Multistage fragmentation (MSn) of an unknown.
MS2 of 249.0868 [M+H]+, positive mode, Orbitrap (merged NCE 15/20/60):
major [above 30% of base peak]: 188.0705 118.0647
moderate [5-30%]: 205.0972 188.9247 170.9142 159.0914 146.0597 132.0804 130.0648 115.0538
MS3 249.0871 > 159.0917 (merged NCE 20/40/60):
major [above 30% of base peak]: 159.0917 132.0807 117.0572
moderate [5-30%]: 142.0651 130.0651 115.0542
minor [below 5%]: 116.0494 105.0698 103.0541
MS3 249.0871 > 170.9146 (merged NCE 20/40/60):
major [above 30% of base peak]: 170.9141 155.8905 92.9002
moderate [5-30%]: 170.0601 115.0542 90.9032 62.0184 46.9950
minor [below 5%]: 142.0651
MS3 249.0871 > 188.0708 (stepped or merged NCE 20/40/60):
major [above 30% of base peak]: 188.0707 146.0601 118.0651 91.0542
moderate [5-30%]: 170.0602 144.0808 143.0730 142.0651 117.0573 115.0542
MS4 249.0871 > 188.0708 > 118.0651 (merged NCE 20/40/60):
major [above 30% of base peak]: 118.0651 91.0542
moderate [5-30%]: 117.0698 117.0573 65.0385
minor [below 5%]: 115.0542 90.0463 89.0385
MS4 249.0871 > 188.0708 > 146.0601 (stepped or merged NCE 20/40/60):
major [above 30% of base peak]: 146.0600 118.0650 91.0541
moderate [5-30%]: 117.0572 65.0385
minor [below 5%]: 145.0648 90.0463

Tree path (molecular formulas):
C12H13N2O4+ -(C2H2O4)-> C10H11N2+
C12H13N2O4+ -(CH3NO2)-> C11H10NO2+ -(C3H2O2)-> C8H8N+
C12H13N2O4+ -(CH3NO2)-> C11H10NO2+ -(C2H2O)-> C9H8NO+
FORMULA: C12H12N2O4
CLASS: Imidazolidines
SMILES: O=C(O)CCC1(c2ccccc2)NC(=O)NC1=O
